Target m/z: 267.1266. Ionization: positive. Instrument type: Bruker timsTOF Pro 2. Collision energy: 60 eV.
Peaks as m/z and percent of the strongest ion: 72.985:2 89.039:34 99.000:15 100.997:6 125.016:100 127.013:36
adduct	[M+H]+
formula	C14H19ClN2O
precursor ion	C14H20ClN2O+
fragments	125.016 C7H6Cl+; 89.039 C7H5+
groups	amide, secondary amine, benzene ring, aryl chloride
smiles	c1ccc(CNC2(C(N)=O)CCCCC2)cc1Cl
